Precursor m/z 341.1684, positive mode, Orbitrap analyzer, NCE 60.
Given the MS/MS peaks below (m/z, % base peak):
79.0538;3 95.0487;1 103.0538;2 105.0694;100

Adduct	[M+H]+
Neutral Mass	340.1609
Fragments	105.0694 C8H9+
Formula	C20H24N2OS
Rdbe	10
Name	3-methylbenzyl 4-[(4-methyl-1-piperazinyl)carbothioyl]phenyl ether
Smiles	Cc1cccc(COc2ccc(C(=S)N3CCN(C)CC3)cc2)c1
